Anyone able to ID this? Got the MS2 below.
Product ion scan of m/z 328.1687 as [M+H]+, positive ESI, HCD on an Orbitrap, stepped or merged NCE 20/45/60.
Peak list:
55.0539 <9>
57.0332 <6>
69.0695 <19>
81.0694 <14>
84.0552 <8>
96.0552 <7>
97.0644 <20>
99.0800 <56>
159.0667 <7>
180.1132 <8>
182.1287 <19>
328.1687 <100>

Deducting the [M+H]+ adduct from the precursor gives 328.1687 - 1.0073 = 327.1614 Da.
Formula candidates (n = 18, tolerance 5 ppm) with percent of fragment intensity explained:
C15H25N3O3S -0.7 ppm, 100%
C9H26N7O2PS +2.4 ppm, 100%
C12H23F2N3O5 +2.6 ppm, 92%
C10H20F3N7O2 -5.0 ppm, 100%
Coverage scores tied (C15H25N3O3S, C10H20F3N7O2); formula set to C15H25N3O3S (-0.7 ppm, RDBE 5).
Annotated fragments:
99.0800 C6H11O+, loss of C9H15N3O2S
97.0644 C6H9O+, loss of C9H17N3O2S
96.0552 C4H6N3+, loss of C11H20O3S
84.0552 C3H6N3+, loss of C12H20O3S
81.0694 C6H9+, loss of C9H17N3O3S
69.0695 C5H9+, loss of C10H17N3O3S
55.0539 C4H7+, loss of C11H19N3O3S
So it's O=S(=O)(Nc1cnn(CC2CCOCC2)c1)C1CCCCC1, which fits C15H25N3O3S.
